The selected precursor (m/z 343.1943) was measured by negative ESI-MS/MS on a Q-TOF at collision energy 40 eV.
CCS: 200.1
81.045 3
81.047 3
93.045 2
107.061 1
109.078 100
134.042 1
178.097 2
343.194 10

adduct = [M-H]-
formula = C19H25FN4O
fragments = 109.078 C6H9N2-
smiles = C1CC(NC(=O)c2cc(C(C)C)[nH]n2)CCN1Cc1ccc(F)cc1
